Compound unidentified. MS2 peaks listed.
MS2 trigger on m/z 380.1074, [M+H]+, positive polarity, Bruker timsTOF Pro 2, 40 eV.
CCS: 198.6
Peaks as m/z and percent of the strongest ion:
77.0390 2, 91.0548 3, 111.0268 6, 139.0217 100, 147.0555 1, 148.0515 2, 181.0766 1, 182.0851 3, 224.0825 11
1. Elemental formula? C20H17N3O3S
2. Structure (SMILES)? Cc1ccc(S(=O)(=O)c2ccc(Cn3nc4ccccn4c3=O)cc2)cc1
